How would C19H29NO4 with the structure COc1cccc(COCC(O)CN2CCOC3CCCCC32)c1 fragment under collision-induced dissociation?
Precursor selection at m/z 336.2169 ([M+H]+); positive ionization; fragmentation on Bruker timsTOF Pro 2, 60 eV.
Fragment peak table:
77.040 [163], 78.047 [121], 91.055 [746], 106.042 [91], 121.066 [1000], 154.123 [41]
CCS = 173.4
